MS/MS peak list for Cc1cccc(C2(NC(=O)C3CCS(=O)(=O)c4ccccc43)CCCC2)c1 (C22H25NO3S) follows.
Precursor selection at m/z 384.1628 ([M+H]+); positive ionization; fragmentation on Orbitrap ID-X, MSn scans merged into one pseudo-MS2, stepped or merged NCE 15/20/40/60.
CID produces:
51.0229 / 10
67.0541 / 14
79.0541 / 18
91.0542 / 20
95.0491 / 11
103.0542 / 11
105.0697 / 100
115.0542 / 27
116.0620 / 48
117.0698 / 23
135.0262 / 23
151.0212 / 14
159.1168 / 85
181.0318 / 33
209.0268 / 37
226.0533 / 60
